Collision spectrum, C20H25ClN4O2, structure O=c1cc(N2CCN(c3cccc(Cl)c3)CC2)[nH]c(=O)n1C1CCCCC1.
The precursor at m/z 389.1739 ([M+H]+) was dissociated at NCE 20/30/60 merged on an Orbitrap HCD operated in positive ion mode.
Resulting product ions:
- BIG PEAKS (above 30% of base peak): 307.096 / 180.077 / 154.061 / 154.042
- MID-SIZE PEAKS (5-30%): 389.174 / 137.071 / 119.073 / 118.065 / 111.055 / 109.076 / 70.065 / 70.028
- SMALL PEAKS (below 5%): 197.084 / 195.068 / 182.037 / 138.010 / 136.050 / 44.049
